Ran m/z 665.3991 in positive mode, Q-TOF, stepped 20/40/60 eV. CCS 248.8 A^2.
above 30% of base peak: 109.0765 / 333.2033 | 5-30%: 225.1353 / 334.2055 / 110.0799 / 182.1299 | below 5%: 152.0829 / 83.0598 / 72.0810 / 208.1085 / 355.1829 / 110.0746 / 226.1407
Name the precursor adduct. [2M+H]+. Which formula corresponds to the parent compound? C16H24N6O2. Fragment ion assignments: 333.2033 C16H25N6O2+; 225.1353 C10H17N4O2+; 182.1299 C9H16N3O+; 152.0829 C7H10N3O+; 109.0765 C6H9N2+. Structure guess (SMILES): CC(NC(=O)NC(c1nc(C2CC2)no1)C(C)C)c1cnn(C)c1.
